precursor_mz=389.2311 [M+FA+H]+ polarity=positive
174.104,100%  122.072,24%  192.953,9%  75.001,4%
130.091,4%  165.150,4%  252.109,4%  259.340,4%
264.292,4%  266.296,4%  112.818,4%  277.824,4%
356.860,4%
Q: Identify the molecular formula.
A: C18H26N6O
Q: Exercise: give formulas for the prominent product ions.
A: 174.104 C10H12N3+; 122.072 C6H8N3+
Q: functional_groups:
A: amide; secondary amine; pyrrolidine; pyrimidine
Q: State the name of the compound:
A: N,4,5-trimethyl-6-[(3R)-3-{[(1-methyl-1H-pyrrol-3-yl)methyl]amino}pyrrolidin-1-yl]pyrimidine-2-carboxamide
Q: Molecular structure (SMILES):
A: c1cc(CNC2CCN(c3nc(C(=O)NC)nc(C)c3C)C2)cn1C
Q: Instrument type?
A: Bruker timsTOF Pro 2
Q: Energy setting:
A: 20/40/60 eV combined
